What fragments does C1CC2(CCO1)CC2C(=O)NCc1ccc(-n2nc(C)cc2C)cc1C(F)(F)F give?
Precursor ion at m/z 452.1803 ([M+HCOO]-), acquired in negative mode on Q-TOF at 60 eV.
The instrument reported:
strong (>30%): 316.1491 239.0804 [C12H10F3N2-] 228.0976 199.0671 [C12H8FN2-]
medium (5-30%): 316.1413 288.1587 288.1529 288.1471 236.0821 228.0920 [C13H11FN3-] 81.0458 [C4H5N2-] 68.9951 [CF3-]
Collision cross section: 210.5
